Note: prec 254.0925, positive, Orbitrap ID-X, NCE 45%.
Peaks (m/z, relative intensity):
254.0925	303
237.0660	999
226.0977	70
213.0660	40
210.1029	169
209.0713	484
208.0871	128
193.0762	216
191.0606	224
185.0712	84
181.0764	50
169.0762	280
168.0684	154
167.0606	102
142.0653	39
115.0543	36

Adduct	[M+H]+
Precursor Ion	C14H12N3O2+
Formula	C14H11N3O2
Smiles	O=C(O)c1cnc2c(c1)c(C)nn2-c1ccccc1
